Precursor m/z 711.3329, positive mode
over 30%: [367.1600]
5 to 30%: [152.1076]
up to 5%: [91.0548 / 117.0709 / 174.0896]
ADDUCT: [2M+Na]+
NEUTRAL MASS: 344.1712
FORMULA: C17H23F3N2O2
RDBE: 6
NAME: 3-[(2S)-1-hydroxy-3-phenylpropan-2-yl]-1-[3-(trifluoromethyl)cyclohexyl]urea
SMILES: O=C(NC(CO)Cc1ccccc1)NC1CCCC(C(F)(F)F)C1
INSTRUMENT: Bruker timsTOF Pro 2
COLLISION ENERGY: 60 eV
CCS: 257.5
